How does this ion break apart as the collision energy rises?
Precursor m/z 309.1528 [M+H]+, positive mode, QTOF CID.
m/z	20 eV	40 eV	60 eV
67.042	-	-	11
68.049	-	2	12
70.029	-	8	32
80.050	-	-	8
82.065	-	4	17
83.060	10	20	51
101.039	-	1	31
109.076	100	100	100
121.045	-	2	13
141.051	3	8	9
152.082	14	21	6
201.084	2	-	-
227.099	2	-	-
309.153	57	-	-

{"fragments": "152.082 C7H10N3O+; 121.045 C8H6F+; 109.076 C6H9N2+; 101.039 C8H5+; 83.060 C4H7N2+; 70.029 C3H4NO+", "formula": "C15H18F2N4O", "smiles": "CC(NC(=O)NC(C)c1ccc(F)cc1F)c1cnn(C)c1"}
